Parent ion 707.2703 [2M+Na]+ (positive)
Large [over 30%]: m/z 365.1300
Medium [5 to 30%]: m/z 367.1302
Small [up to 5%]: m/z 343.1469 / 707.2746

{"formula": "C19H22N2O2S", "precursor_ion": "C38H44N4NaO4S2+", "instrument": "Bruker timsTOF Pro 2", "collision_energy": "20/40/60 eV combined", "ccs": "255.9"}
